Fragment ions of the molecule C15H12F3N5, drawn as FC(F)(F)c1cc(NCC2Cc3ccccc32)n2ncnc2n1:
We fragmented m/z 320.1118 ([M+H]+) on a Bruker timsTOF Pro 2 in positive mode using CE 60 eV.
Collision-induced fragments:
high, > 30 % at m/z 91.054 [C7H7+] 115.055 [C9H7+].
mid, 5–30 % at m/z 117.070 [C9H9+].
low, ≤ 5 % at m/z 89.039 [C7H5+] 90.015.
